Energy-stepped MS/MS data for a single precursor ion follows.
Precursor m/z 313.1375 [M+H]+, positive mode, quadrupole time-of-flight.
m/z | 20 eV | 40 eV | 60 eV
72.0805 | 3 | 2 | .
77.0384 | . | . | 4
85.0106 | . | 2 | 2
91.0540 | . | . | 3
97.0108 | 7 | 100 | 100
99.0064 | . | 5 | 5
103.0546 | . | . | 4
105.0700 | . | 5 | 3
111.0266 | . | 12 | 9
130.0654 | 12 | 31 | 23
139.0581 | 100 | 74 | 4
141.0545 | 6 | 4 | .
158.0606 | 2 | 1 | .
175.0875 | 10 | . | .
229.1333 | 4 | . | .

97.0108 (C5H5S+) becomes the base peak at high energy, while 139.0581 (C8H11S+) holds that role at low energy.
- Main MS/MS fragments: 175.0875 C10H11N2O+, 139.0581 C8H11S+, 130.0654 C9H8N+, 97.0108 C5H5S+
- Determine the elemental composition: C18H20N2OS
- Structure, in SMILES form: CC(C)C(NC(=O)Cc1c[nH]c2ccccc12)c1cccs1
